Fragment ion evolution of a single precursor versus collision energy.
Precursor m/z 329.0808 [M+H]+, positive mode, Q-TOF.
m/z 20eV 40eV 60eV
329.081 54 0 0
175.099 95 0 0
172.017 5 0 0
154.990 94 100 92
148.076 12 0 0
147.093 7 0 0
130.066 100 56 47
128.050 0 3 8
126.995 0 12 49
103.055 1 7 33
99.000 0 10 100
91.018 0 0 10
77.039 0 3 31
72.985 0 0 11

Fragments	175.099 C9H11N4+; 154.990 C7H4ClO2+; 126.995 C6H4ClO+; 99.000 C5H4Cl+; 77.039 C6H5+
Formula	C16H13ClN4O2
Smiles	O=C(NCc1cn(-c2ccccc2)nn1)c1ccc(O)c(Cl)c1
